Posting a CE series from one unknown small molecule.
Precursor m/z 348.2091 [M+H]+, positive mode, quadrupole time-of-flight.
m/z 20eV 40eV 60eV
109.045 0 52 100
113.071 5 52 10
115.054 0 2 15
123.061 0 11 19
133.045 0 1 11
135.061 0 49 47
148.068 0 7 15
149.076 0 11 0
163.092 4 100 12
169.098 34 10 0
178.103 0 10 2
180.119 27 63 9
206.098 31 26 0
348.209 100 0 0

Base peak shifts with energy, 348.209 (C19H27FN3O2+) first, then 109.045 (C7H6F+) at the top of the ramp.
{"fragments": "206.098 C12H13FNO+; 180.119 C11H15FN+; 169.098 C8H13N2O2+; 163.092 C11H12F+; 149.076 C10H10F+; 148.068 C10H9F+; 135.061 C9H8F+; 133.045 C9H6F+", "formula": "C19H26FN3O2", "smiles": "CCC(=O)N1CCC(NC(=O)N2CCC(c3cccc(F)c3)CC2)C1"}
